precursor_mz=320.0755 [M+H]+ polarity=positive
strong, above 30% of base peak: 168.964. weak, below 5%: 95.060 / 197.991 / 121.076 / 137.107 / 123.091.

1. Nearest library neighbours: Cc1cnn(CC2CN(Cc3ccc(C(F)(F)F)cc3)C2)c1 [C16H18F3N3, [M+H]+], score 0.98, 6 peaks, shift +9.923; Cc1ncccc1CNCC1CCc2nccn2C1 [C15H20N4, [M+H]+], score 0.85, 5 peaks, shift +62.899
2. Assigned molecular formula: C15H18BrN3
3. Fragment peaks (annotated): 168.964 C7H6Br+, 95.060 C5H7N2+
4. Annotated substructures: tertiary amine; benzene ring; pyrazole; aryl bromide
5. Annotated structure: Cc1cnn(CC2CN(Cc3cccc(Br)c3)C2)c1
6. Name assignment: 1-({1-[(3-bromophenyl)methyl]azetidin-3-yl}methyl)-4-methyl-1H-pyrazole
7. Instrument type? Orbitrap ID-X
8. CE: 60% (normalized)
